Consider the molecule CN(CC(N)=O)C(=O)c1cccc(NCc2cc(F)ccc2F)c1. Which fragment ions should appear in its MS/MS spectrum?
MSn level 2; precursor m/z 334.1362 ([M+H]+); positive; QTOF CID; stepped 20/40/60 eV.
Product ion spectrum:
# minor (≤ 5 %)
203.075
# intermediate (5–30 %)
119.039 181.072 213.092
# dominant (> 30 %)
246.074 [C14H10F2NO+]
Ion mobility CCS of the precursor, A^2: 231.1
